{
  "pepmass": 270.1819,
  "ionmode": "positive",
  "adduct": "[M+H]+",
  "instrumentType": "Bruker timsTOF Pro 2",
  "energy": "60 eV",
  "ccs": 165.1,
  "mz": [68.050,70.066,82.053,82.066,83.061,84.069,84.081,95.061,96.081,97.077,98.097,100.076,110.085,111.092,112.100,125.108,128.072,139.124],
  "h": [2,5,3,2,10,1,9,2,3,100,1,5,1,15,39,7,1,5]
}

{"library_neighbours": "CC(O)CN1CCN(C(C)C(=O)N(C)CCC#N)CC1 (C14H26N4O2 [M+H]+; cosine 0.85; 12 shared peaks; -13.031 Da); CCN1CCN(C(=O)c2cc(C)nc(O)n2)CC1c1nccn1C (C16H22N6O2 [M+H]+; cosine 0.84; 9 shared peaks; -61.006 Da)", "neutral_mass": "269.1739", "candidate_formulas": "C13H23N3O3 (+2.5 ppm), C8H24ClN7O (+5.7 ppm), C13H23F4N (-7.6 ppm), C13H26ClF2N (+9.1 ppm); 8 CHNOPSFCl formulas within 10 ppm", "formula": "C13H23N3O3", "smiles": "CC(C(=O)O)N1CCN(C(C)C(=O)NC2CC2)CC1"}
